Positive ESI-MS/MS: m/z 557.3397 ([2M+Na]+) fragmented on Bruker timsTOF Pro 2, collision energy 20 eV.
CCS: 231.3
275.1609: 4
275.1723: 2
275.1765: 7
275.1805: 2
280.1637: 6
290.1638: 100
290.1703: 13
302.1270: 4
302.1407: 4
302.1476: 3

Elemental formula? C14H22FN3O. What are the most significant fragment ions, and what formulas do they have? 290.1638 C14H22FN3NaO+.
